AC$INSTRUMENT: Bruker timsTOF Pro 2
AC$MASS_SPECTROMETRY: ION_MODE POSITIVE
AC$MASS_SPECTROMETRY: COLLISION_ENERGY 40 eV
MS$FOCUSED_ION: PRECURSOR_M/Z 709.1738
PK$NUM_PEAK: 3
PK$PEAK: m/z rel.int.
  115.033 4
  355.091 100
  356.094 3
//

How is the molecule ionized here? [2M+H]+. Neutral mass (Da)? 354.0820. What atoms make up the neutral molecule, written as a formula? C14H18N4O3S2. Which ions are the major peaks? 115.033 C4H7N2S+. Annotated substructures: sulfonamide; urea; benzene ring; thiazole. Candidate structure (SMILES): N(Cc1ccc(S(=O)(=O)N(C)C)cc1)C(=O)Nc1ncc(C)s1.
